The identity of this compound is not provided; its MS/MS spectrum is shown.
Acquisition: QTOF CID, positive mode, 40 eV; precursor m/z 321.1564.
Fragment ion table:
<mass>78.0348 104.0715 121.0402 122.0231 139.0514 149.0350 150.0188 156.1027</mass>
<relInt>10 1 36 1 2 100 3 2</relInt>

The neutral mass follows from [M+H]+ as 321.1564 - 1.0073 = 320.1491 Da.
Considering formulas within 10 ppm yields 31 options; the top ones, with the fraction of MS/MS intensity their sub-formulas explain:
C15H20N4O4 +2.1 ppm, 100%
C13H17FN8O -5.7 ppm, 95%
C15H21ClN6 -7.8 ppm, 95%
The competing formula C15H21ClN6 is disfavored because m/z 150.0188, explained by C15H20N4O4 as C7H4NO3+, is not a subformula ion of it.
Record: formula C15H20N4O4; mass accuracy +2.1 ppm; RDBE 8; chosen by fragment support.
Here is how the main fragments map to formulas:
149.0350 C7H5N2O2+, loss of C8H16N2O2
121.0402 C6H5N2O+, loss of C9H16N2O3
78.0348 C5H4N+, loss of C10H17N3O4
Substructure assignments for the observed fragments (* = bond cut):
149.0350 *C(=O)c1ccc(C(N)=O)nc1
121.0402 *c1ccc(C(N)=O)nc1
78.0348 *c1ccc(*)nc1
Verdict: CCN(CC(=O)O)C1CC(NC(=O)c2ccc(C(N)=O)nc2)C1 (formula C15H20N4O4).
